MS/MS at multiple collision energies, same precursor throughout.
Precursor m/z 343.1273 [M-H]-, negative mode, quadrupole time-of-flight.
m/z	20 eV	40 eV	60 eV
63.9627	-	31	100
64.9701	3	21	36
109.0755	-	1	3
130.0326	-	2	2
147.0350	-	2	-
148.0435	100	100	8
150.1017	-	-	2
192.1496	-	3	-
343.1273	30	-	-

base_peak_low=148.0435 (C5H10NO2S-); base_peak_high=63.9627 (O2S-)
Which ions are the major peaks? 148.0435 C5H10NO2S-; 64.9701 HO2S-; 63.9627 O2S-
Anyone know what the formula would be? C14H24N4O2S2
Structure, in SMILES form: CCc1nsc(N2CCCC(S(=O)(=O)NC3CCCC3)C2)n1
